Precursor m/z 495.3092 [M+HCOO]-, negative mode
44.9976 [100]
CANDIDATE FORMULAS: C28H41F3O (+0.1 ppm), C26H38N6O (+0.6 ppm), C31H40F2 (+2.6 ppm); 24 CHNOPSFCl formulas within 5 ppm
FORMULA: C26H38N6O
SMILES: CCCNc1cc(N2CCC(CCC(=O)NCCN3CCc4ccccc4C3)CC2)ncn1
NAME: 3-{1-[6-(PROPYLAMINO)PYRIMIDIN-4-YL]PIPERIDIN-4-YL}-N-[2-(1,2,3,4-TETRAHYDROISOQUINOLIN-2-YL)ETHYL]PROPANAMIDE
INSTRUMENT: Orbitrap ID-X
COLLISION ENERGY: NCE 20
